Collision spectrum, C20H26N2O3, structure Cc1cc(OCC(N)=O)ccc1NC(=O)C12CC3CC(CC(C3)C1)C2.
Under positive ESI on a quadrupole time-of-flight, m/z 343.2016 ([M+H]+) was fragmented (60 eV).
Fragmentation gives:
# +++ [> 30 %]
135.117 [C10H15+]
# ++ [5–30 %]
107.086 [C8H11+], 93.070 [C7H9+], 91.054 [C7H7+], 81.070 [C6H9+], 79.054 [C6H7+], 77.039 [C6H5+]
# + [≤ 5 %]
67.054
CCS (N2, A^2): 189.6
